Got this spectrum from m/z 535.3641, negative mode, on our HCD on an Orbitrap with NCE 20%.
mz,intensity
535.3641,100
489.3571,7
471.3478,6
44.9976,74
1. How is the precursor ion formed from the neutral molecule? [M+HCOO]-
2. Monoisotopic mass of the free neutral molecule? 490.3658
3. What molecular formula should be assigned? C30H50O5
4. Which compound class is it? Lipids and lipid-like molecules / Prenol lipids
5. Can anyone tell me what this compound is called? Alisol A
6. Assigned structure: CC(CC(O)C(O)C(C)(C)O)C1=C2CC(O)C3C4(C)CCC(=O)C(C)(C)C4CCC3(C)C2(C)CC1
7. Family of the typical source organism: Alismataceae
